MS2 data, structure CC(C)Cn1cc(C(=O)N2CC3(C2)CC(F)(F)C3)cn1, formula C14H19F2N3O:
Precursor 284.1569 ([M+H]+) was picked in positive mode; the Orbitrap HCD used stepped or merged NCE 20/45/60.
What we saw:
57.0696   36
95.0237   1000
97.0446   100
151.0865   302
158.0599   21
284.1572   850
